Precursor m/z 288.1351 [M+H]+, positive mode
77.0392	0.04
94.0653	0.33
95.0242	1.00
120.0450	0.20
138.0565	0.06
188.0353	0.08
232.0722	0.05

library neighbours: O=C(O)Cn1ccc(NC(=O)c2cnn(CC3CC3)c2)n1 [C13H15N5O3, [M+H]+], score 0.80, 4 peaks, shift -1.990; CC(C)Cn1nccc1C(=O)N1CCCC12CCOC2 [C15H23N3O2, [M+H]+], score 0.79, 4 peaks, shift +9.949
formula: C15H17N3O3
fragments: 232.0722 C11H10N3O3+; 138.0565 C7H8NO2+; 120.0450 C7H6NO+; 95.0242 C4H3N2O+; 94.0653 C6H8N+
diagnostic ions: 77.0392 = phenyl
name: 4-(1-tert-butyl-1H-pyrazole-4-amido)benzoic acid
smiles: CC(C)(C)n1cc(C(=O)Nc2ccc(C(=O)O)cc2)cn1
instrument: Bruker timsTOF Pro 2
collision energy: 40 eV
ccs: 175.8
